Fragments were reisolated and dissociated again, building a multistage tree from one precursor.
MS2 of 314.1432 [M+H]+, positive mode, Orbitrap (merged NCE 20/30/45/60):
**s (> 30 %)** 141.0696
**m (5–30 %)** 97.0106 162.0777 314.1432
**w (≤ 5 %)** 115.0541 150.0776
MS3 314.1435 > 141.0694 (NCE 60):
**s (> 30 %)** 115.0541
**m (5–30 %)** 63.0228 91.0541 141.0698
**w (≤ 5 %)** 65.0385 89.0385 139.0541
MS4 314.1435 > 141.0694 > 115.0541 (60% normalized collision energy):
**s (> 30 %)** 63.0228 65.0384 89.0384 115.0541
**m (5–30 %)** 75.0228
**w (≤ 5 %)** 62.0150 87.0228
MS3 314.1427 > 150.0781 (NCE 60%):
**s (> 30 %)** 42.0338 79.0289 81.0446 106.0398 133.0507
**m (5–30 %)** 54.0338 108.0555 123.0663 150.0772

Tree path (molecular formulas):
C16H20N5S+ -(C5H11N5S)-> C11H9+ -(C2H2)-> C9H7+
Question: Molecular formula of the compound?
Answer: C16H19N5S
Question: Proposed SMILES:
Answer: Cn1nnnc1SCCCNCc1cccc2ccccc12
